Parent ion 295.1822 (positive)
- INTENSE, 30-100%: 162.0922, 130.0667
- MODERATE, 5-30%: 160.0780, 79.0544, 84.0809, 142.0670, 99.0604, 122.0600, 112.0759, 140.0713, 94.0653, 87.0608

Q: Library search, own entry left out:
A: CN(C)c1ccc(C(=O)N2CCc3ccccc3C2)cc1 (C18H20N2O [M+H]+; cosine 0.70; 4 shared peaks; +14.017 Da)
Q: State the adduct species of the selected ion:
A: [M+H]+
Q: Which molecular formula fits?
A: C16H23FN2O2
Q: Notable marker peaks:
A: 84.0809 = tetrahydropyridinium (piperidine type)
Q: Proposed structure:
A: Cc1cc(C(=O)N2CCCC(F)(CO)C2)c(C)n1C1CC1
Q: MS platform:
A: Bruker timsTOF Pro 2
Q: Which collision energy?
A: 40 eV
Q: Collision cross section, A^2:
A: 167.9
